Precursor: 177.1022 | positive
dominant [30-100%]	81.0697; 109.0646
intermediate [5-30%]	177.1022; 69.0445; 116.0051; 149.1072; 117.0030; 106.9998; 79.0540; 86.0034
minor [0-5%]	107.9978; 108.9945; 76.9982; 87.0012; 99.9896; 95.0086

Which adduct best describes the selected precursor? [M+H-H2O]+
Formula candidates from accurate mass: C10H14N2O2 (-0.2 ppm), C5H15ClN6 (+4.2 ppm)
Which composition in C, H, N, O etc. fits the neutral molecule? C10H14N2O2
Precursor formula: C10H13N2O+
Assign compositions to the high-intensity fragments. 149.1072 C9H13N2+; 109.0646 C7H9O+; 81.0697 C6H9+; 79.0540 C6H7+; 69.0445 C3H5N2+
Identify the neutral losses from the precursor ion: CO (carbon monoxide) to 149.1072
SMILES: O=C(O)C1CCCCC1n1cccn1
MS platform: Orbitrap ID-X
Collision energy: NCE 30
